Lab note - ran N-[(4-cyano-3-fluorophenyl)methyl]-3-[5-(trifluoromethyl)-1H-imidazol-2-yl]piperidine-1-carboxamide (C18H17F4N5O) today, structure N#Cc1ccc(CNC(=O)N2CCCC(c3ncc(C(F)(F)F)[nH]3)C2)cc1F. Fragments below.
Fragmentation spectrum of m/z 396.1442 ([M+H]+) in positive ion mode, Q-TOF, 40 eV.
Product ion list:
246.085: 100% C10H11F3N3O+, 203.080: 44%, 191.080: 11%, 183.073: 11%, 229.059: 10% C10H8F3N2O+, 149.033: 6%, 201.064: 6% C9H8F3N2+, 226.080: 6% C10H10F2N3O+, 220.107: 5%, 217.059: 3% C9H8F3N2O+, 209.053: 2% C10H7F2N2O+
